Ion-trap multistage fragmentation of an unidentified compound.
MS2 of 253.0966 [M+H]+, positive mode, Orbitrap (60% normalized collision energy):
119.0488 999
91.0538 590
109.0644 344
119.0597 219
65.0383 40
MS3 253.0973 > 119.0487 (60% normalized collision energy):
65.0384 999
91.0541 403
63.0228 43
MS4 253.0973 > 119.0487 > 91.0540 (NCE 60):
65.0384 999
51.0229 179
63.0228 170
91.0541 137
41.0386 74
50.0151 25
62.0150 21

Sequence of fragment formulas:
C15H13N2O2+ -(C7H6N2O)-> C8H7O+ -(CO)-> C7H7+
{"formula": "C15H12N2O2", "name": "BAMB-4", "smiles": "Cc1ccc(C(=O)Nc2noc3ccccc23)cc1"}
